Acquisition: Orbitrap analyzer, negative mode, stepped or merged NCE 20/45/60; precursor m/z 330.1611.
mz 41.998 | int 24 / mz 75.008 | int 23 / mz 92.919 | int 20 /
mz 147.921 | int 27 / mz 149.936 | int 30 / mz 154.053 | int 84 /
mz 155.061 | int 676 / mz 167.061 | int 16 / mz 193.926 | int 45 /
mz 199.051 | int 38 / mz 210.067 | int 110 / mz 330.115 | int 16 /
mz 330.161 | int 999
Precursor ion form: [M-H]-
Formulas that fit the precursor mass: C21H21N3O (-0.3 ppm), C11H19F2N9O (+0.9 ppm), C13H25N5O3S (+1.7 ppm), C11H27FN3O5P (+3.4 ppm); 18 CHNOPSFCl formulas within 5 ppm
Predicted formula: C21H21N3O
Which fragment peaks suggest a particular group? 41.998 = cyanate
Putative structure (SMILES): CCCc1ccc(C(=O)NCc2cccnc2-c2ccncc2)cc1
What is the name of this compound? N-([2,4'-bipyridin]-3-ylmethyl)-4-propylbenzamide
